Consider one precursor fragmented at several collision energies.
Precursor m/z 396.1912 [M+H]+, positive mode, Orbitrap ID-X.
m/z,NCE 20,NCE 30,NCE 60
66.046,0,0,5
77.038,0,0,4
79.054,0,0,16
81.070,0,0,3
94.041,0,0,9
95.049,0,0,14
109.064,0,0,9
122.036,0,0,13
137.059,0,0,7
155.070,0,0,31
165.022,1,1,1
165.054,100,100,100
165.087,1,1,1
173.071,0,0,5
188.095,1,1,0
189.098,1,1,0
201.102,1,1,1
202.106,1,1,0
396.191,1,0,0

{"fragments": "165.054 C9H9O3+; 95.049 C6H7O+; 79.054 C6H7+", "formula": "C22H25N3O4", "smiles": "COc1ccc(C(=O)N2CCN(c3ccc4c(c3)CCC(=O)N4)CC2)cc1OC", "name": "vesnarinone"}
